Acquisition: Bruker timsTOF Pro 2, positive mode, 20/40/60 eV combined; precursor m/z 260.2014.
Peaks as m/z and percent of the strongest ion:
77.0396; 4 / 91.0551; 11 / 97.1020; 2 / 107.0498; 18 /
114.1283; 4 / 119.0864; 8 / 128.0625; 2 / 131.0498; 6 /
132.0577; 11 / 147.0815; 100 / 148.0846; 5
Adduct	[M+H]+
Formula	C17H25NO
Fragments	147.0815 C10H11O+, 132.0577 C9H8O+, 131.0498 C9H7O+, 119.0864 C9H11+, 114.1283 C7H16N+, 107.0498 C7H7O+, 91.0551 C7H7+, 77.0396 C6H5+
Smiles	CC1(C)CC(CNC2CCCc3ccc(O)cc32)C1
